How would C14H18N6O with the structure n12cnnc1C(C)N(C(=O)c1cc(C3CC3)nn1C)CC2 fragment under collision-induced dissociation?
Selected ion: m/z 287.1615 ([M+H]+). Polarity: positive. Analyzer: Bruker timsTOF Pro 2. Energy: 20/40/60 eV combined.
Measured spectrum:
m/e | relative abundance
70.0656 | 0.02
80.0499 | 0.11
81.0454 | 0.02
94.0656 | 0.03
123.0664 | 0.04
149.0716 | 0.62
165.0784 | 0.02
192.1132 | 0.06
218.1276 | 0.09
219.1250 | 0.03
219.1355 | 0.02
287.1624 | 1.00
